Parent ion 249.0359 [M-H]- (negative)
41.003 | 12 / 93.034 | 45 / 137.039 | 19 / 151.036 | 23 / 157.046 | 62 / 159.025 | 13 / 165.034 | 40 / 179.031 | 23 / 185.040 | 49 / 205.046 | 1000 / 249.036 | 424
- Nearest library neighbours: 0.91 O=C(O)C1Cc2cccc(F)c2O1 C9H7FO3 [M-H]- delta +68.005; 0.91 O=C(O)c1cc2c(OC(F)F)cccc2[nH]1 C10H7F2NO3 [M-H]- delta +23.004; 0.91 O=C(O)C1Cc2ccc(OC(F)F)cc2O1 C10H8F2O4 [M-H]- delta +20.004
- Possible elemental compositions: C7H9F2N4O2P (+0.2 ppm), C6H5F3N6O2 (+2.3 ppm), C13H8F2O3 (-3.9 ppm); 16 CHNOPSFCl formulas within 5 ppm
- Which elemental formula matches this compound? C13H8F2O3
- Main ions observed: 205.046 C12H7F2O-; 185.040 C12H6FO-; 157.046 C11H6F-
- SMILES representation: O=C(O)c1cc(-c2ccc(F)cc2F)ccc1O
- What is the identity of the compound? diflunisal
- MS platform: Orbitrap ID-X, MSn scans merged into one pseudo-MS2
- Collision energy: merged NCE 20/30/40/60
